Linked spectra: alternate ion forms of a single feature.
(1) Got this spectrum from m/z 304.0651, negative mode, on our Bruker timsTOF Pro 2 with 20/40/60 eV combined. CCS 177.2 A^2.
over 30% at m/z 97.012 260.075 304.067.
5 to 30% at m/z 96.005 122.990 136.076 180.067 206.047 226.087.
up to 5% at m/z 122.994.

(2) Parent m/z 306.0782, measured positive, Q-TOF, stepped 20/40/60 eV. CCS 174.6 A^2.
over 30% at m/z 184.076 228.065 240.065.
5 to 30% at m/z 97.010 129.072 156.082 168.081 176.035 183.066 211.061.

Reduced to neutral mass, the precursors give 305.0724 from 304.0651 as [M-H]-; 305.0709 from 306.0782 as [M+H]+.
1. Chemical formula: C15H15NO4S
2. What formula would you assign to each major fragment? from the [M-H]- precursor, 260.075 C14H14NO2S-, 206.047 C10H8NO4-, 136.076 C8H10NO-, 97.012 C5H5S-, 96.005 C5H4S-
3. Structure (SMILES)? COCc1cc(NC(=O)Cc2cccs2)cc(C(=O)O)c1
